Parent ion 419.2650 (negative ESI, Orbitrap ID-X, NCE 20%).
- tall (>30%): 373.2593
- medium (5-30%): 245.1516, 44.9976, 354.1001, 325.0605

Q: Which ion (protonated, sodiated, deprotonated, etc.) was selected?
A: [M+HCOO]-
Q: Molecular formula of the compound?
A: C21H34N4O2
Q: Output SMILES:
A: CCCCC1CCC(c2nc(C#N)c(NCCCN3CCOCC3)o2)CC1
